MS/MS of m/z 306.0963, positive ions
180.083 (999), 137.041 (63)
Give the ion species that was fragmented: [M+H]+. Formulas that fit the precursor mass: C16H16FNO2S (+1.5 ppm), C13H17F2NO3S (-2.3 ppm), C13H15ClF3N3 (-5.4 ppm), C8H21ClFN5S2 (-6.8 ppm), C8H12F5N5O2 (-6.9 ppm); 47 CHNOPSFCl formulas within 10 ppm. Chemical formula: C16H16FNO2S. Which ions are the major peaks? 180.083 C10H11FNO+, 137.041 C8H9S+. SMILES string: Cc1ccc(F)c(C(=O)NCCS(=O)c2ccccc2)c1. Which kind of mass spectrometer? Bruker timsTOF Pro 2. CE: 20 eV. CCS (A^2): 167.3.
